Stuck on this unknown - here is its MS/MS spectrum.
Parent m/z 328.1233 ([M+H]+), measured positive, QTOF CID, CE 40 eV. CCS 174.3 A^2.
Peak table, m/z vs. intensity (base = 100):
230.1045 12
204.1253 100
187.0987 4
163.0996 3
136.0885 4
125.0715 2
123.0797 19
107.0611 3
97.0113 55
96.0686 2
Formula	C16H17N5OS
Smiles	c1(C)cc(C)nc(-n2nc(C)cc2NC(=O)Cc2cccs2)n1
